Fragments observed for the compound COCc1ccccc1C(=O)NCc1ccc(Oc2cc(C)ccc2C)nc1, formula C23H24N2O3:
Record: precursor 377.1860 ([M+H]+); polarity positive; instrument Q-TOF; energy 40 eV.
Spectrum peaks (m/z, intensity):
Dominant: m/z 212.107 [C14H14NO+]
Intermediate: m/z 105.071 [C8H9+], 119.050 [C8H7O+], 149.060 [C9H9O2+], 169.089 [C12H11N+], 184.112 [C13H14N+], 197.084 [C13H11NO+]
Minor: m/z 91.055 [C7H7+], 185.109 [C12H13N2+], 194.097 [C14H12N+], 195.079
CCS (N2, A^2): 197.6
